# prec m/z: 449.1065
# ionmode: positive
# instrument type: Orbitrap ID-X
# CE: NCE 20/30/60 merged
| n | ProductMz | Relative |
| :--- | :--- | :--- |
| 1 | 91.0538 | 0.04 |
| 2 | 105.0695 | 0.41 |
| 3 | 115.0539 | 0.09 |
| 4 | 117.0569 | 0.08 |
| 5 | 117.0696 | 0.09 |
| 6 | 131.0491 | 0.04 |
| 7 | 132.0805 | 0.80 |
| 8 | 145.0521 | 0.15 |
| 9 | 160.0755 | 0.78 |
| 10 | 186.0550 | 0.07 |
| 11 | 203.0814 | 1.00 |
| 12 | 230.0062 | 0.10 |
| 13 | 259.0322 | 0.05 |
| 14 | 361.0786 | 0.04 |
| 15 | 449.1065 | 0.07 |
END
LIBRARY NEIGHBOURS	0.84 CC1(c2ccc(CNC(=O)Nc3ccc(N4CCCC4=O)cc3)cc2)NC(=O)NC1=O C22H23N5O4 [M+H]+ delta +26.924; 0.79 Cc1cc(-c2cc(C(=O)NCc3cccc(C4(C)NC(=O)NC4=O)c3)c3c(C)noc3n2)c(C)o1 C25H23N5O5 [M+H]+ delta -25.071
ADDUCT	[M+H]+
FORMULA	C20H15F3N4O5
DIAGNOSTIC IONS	91.0538 = benzyl/tropylium
GROUPS	amide, imide, urea, benzene ring, pyridine, furan, trifluoromethyl
SMILES	CC1(c2ccc(CNC(=O)c3cc4c(C(F)(F)F)cc(=O)[nH]c4o3)cc2)NC(=O)NC1=O
